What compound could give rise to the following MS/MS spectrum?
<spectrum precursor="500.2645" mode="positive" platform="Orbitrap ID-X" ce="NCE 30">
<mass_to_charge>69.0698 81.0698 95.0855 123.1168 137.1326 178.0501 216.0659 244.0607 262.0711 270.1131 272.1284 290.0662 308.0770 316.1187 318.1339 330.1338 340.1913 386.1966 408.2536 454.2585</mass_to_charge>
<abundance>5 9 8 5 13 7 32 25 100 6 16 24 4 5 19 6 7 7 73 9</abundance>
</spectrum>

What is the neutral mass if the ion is [M+H]+? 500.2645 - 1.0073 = 499.2572 Da.
80 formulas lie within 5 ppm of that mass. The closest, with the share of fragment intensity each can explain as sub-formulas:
C28H37NO7 +0.4 ppm, 100%
C26H39F2NO4S +0.9 ppm, 90%
C21H37N7O5S -0.9 ppm, 86%
C22H44ClFN3O2PS +1.6 ppm, 90%
C20H35FN9O3P -2.5 ppm, 80%
Highest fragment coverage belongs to C28H37NO7, which deviates by +0.4 ppm and has RDBE 11.
Taking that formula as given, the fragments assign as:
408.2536 C26H34NO3+, loss of C2H4O4
318.1339 C17H20NO5+, loss of C11H18O2
290.0662 C14H12NO6+, loss of C14H26O
272.1284 C16H18NO3+, loss of C12H20O4
262.0711 C13H12NO5+, loss of C15H26O2
244.0607 C13H10NO4+, loss of C15H28O3
216.0659 C12H10NO3+, loss of C16H28O4
Portions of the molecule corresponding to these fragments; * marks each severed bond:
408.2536 *CCC(*)N1Cc2c(cc(O)c(CC=C(C)CCC=C(C)CCC=C(C)C)c2O)C1=O
216.0659 *C(C)=CCc1c(O)cc2c(c1O)CN(*)C2=O
Matched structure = 2-[5,7-dihydroxy-3-oxo-6-[(2E,6E)-3,7,11-trimethyldodeca-2,6,10-trienyl]-1H-isoindol-2-yl]pentanedioic acid, C28H37NO7, O=C(O)CCC(C(=O)O)N1Cc2c(cc(O)c(CC=C(C)CCC=C(C)CCC=C(C)C)c2O)C1=O
So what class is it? Amino acids, peptides, and analogues
